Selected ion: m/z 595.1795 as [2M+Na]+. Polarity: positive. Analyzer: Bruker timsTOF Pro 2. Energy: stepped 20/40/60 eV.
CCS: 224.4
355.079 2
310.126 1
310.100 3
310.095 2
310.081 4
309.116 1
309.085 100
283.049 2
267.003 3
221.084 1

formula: C15H14N2O4
